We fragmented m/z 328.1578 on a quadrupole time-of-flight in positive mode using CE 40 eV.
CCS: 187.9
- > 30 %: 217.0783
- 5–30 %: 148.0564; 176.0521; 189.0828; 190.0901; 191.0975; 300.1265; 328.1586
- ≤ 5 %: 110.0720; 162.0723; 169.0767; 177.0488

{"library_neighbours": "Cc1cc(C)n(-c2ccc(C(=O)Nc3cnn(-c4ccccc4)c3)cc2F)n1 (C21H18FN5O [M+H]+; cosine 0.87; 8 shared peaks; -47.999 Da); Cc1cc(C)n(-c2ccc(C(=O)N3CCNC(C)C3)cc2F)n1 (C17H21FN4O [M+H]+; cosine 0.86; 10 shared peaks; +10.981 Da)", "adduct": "[M+H]+", "neutral_mass": "327.1495", "candidate_formulas": "C17H18FN5O (+3.0 ppm), C9H19F6N5O (+3.5 ppm), C16H22FNO5 (+7.1 ppm); 34 CHNOPSFCl formulas within 10 ppm", "formula": "C17H18FN5O", "precursor_ion": "C17H19FN5O+", "fragments": "300.1265 C15H15FN5O+, 217.0783 C12H10FN2O+, 191.0975 C11H12FN2+, 190.0901 C11H11FN2+, 189.0828 C11H10FN2+", "rdbe": "11", "groups": "amide; benzene ring; pyrazole; aryl fluoride", "smiles": "c1(C)cc(C)nn1-c1ccc(C(=O)Nc2cnn(CC)c2)cc1F", "name": "4-(3,5-dimethyl-1H-pyrazol-1-yl)-N-(1-ethyl-1H-pyrazol-4-yl)-3-fluorobenzamide"}
